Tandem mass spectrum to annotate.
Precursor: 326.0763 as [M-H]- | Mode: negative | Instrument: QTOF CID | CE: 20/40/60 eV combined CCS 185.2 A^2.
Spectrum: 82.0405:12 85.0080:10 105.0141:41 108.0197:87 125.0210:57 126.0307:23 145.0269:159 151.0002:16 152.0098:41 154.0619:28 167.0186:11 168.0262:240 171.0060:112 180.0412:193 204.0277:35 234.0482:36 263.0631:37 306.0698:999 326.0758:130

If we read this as [M-H]-, the neutral should be 326.0763 + 1.0073 = 327.0836 Da.
Mass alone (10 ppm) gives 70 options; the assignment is C14H12F3N3O3, error +1.5 ppm, RDBE 9.
Can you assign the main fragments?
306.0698 C14H10F2N3O3-, loss of hydrogen fluoride (FH)
180.0412 C7H6N3O3-, loss of C7H5F3
171.0060 C8H2F3O-, loss of C6H9N3O2
168.0262 C8H4F2NO-, loss of C6H7FN2O2
145.0269 C7H4F3-, loss of C7H7N3O3
125.0210 C7H3F2-, loss of C7H8FN3O3
108.0197 C4H2N3O-, loss of C10H9F3O2
For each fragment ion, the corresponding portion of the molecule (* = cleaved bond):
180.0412 *C(=O)Nc1cc(C(=O)OCC)n[nH]1
171.0060 *C(=O)Cc1cc(F)c(F)cc1F
145.0269 *Cc1cc(F)c(F)cc1F
Annotation: CCOC(=O)c1cc(NC(=O)Cc2cc(F)c(F)cc2F)[nH]n1, C14H12F3N3O3
